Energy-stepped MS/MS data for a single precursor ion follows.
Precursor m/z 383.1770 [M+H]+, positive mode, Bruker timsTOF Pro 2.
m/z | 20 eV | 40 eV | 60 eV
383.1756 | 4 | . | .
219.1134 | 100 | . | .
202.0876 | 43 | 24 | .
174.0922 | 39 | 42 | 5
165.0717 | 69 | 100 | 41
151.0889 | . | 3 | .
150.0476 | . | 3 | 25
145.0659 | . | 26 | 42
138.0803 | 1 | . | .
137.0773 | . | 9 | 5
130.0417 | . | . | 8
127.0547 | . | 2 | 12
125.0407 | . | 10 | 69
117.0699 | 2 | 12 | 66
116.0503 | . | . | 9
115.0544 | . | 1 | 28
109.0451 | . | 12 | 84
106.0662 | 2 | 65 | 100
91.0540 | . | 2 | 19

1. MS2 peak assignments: 165.0717 C10H10FO+, 127.0547 C10H7+, 125.0407 C7H6FO+, 117.0699 C9H9+, 115.0544 C9H7+, 109.0451 C7H6F+, 91.0540 C7H7+
2. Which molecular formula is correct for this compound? C22H23FN2O3
3. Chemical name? N-(4-{[(9-fluoro-2,3,4,5-tetrahydro-1-benzoxepin-5-yl)carbamoyl]methyl}phenyl)cyclopropanecarboxamide
4. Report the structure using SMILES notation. O=C(Cc1ccc(NC(=O)C2CC2)cc1)NC1CCCOc2c(F)cccc21
